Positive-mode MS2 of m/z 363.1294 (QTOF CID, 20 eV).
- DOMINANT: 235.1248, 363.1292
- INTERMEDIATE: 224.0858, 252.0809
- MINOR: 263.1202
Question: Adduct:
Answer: [M+H]+
Question: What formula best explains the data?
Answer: C17H19FN4O2S
Question: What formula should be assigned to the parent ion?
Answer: C17H20FN4O2S+
Question: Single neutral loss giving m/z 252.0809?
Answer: C6H6FN
Question: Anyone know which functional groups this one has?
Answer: amide, tertiary amine, benzene ring, piperidine, thiazole, aryl fluoride
Question: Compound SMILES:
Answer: O=C(CN1CCC(C(=O)Nc2ccc(F)cc2)CC1)Nc1nccs1
Question: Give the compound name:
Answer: N-(4-fluorophenyl)-1-{[(1,3-thiazol-2-yl)carbamoyl]methyl}piperidine-4-carboxamide
